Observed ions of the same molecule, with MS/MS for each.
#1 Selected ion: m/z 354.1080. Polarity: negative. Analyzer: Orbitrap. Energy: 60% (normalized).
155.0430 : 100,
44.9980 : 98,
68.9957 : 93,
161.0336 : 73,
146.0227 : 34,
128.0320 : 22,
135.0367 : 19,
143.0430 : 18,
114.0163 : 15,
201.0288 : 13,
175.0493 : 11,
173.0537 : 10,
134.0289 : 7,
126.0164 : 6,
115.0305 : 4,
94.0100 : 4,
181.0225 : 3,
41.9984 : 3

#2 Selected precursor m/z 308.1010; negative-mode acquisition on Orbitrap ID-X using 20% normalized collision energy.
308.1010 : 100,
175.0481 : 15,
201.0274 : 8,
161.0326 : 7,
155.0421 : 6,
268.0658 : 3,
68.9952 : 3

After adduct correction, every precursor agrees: 309.1098 from 354.1080 as [M+HCOO]-; 309.1083 from 308.1010 as [M-H]-.
{"formula": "C15H14F3N3O", "fragments": "from the [M-H]- precursor, 175.0481 C7H6F3N2-, 161.0326 C6H4F3N2-, 155.0421 C7H5F2N2-", "smiles": "O=C(CNc1ccc(C(F)(F)F)cn1)NCc1ccccc1"}
